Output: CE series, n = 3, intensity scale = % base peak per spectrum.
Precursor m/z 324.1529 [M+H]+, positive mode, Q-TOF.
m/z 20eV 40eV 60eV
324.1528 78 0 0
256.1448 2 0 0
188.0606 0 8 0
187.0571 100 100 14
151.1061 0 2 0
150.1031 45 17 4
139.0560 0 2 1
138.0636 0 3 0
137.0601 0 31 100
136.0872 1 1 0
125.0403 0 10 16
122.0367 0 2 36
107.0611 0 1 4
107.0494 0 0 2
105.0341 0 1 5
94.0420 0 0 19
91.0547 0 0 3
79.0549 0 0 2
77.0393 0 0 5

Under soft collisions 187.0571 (C9H9F2O2+) leads; under hard collisions 137.0601 (C8H9O2+) leads.
Formula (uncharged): C16H19F2N3O2
Compound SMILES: COc1ccc(CN(C)c2nc(C)cc(C)n2)cc1OC(F)F
